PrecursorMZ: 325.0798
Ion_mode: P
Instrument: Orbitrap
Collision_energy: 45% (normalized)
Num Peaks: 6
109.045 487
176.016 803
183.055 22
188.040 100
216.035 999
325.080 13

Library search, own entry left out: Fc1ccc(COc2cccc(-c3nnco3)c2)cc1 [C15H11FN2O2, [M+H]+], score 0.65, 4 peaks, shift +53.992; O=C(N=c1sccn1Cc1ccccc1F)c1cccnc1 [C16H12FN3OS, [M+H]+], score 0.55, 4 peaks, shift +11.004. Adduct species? [M+H]+. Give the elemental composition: C18H13FN2OS. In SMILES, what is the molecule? N#CCSc1nccc2c(OCc3ccc(F)cc3)cccc12.
